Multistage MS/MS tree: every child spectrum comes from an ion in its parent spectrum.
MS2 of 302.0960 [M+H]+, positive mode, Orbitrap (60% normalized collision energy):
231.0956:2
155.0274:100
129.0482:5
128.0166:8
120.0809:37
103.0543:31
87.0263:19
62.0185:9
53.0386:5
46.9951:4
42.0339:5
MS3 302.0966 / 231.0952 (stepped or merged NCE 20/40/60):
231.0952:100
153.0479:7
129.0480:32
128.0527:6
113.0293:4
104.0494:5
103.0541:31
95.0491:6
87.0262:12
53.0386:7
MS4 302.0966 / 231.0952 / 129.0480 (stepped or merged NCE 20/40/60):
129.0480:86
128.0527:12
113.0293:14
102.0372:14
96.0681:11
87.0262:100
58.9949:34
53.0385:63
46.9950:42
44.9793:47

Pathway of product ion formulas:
C15H16N3O2S+, minus C2HNO2 gives C13H15N2S+, minus C8H6 gives C5H9N2S+
1. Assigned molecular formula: C15H15N3O2S
2. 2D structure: c1ccccc1C1(C)NC(=O)N(c2nc(C)c(C)s2)C1=O
